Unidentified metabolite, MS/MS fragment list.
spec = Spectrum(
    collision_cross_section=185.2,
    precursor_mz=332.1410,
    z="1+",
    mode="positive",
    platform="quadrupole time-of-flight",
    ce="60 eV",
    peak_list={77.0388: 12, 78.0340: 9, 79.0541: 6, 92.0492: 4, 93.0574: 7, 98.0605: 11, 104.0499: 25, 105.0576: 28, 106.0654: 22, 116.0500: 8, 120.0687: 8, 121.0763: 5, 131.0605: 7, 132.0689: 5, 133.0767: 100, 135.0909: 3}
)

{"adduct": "[M+H]+", "formula": "C17H18FN3O3", "smiles": "COCC(=O)Nc1cccc(NCC(=O)Nc2cccc(F)c2)c1"}
